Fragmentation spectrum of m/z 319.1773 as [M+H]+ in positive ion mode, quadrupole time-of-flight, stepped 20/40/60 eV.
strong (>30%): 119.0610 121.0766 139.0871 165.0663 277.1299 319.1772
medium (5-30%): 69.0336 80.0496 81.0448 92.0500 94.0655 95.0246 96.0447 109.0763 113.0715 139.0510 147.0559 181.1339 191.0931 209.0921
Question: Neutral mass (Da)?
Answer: 318.1692
Question: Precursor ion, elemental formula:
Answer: C16H23N4O3+
Question: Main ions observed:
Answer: 277.1299 C13H17N4O3+, 165.0663 C8H9N2O2+, 139.0871 C7H11N2O+, 121.0766 C7H9N2+, 119.0610 C7H7N2+
Question: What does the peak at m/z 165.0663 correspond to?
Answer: C8H9N2O2+
Question: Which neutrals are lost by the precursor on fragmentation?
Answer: C3H6 (propene) to 277.1299
Question: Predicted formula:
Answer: C16H22N4O3
Question: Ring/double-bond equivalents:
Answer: 8
Question: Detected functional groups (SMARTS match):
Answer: amide, pyrazole
Question: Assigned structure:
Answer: Cc1cc(CNC(=O)C2CCOC2c2ccnn2C(C)C)on1
Question: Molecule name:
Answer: (2S,3S)-N-[(3-methyl-1,2-oxazol-5-yl)methyl]-2-[1-(propan-2-yl)-1H-pyrazol-5-yl]oxolane-3-carboxamide
